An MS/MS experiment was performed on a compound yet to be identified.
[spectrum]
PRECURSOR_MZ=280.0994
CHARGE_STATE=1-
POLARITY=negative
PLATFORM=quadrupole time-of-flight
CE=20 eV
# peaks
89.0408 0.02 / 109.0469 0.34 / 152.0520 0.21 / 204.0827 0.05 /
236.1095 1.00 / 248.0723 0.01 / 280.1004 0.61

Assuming [M-H]-, subtracting the adduct gives 280.0994 + 1.0073 = 281.1067 Da for the neutral.
Mass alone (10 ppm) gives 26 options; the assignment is C14H16FNO4, error +1.2 ppm, RDBE 7.
Assigned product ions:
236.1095 C13H15FNO2-, loss of carbon dioxide (CO2)
204.0827 C12H11FNO-, loss of C2H4O3
152.0520 C8H7FNO-, loss of C6H8O3
109.0469 C7H6F-, loss of C7H9NO4
Which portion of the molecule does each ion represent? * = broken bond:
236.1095 *C1(OC)CCN(C(=O)c2cccc(F)c2C)C1
204.0827 *C1(*)CCN(C(=O)c2cccc(F)c2C)C1
152.0520 *N(*)C(=O)c1cccc(F)c1C
109.0469 *c1cccc(F)c1C
Verdict: COC1(C(=O)O)CCN(C(=O)c2cccc(F)c2C)C1 (formula C14H16FNO4).
